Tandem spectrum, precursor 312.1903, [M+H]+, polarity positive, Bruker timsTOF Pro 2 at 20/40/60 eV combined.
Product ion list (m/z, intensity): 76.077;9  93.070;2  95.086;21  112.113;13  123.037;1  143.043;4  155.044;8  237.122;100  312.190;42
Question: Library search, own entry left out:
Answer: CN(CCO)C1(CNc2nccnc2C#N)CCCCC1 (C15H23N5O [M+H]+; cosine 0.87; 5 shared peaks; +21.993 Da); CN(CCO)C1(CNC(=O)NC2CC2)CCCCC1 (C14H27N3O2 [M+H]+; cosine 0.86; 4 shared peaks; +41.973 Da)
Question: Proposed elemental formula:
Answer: C13H24F3N3O2
Question: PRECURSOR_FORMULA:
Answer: C13H25F3N3O2+
Question: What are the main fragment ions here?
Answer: 237.122 C10H16F3N2O+; 112.113 C7H14N+; 95.086 C7H11+
Question: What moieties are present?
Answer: alcohol, tertiary amine, urea, trifluoromethyl
Question: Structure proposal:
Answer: CN(CCO)C1(CNC(=O)NCC(F)(F)F)CCCCC1
